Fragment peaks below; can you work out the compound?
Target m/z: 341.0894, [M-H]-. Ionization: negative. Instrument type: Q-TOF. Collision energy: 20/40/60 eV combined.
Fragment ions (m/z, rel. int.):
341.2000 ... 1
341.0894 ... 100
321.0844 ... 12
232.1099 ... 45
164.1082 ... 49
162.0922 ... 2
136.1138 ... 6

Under [M-H]-, neutral M equals 341.0894 + 1.0073 = 342.0967 Da.
93 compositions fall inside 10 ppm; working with C14H16F2N4O2S (+1.4 ppm; RDBE 8).
Fragment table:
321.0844 C14H14FN4O2S-, loss of hydrogen fluoride (FH)
164.1082 C10H14NO-, loss of C4HF2N3OS
Observed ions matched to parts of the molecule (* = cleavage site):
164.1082 *N1CCC(C)CC1c1ccco1
Everything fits CC1CCN(C(=O)Nc2nnc(C(F)F)s2)C(c2ccco2)C1, a C14H16F2N4O2S molecule.
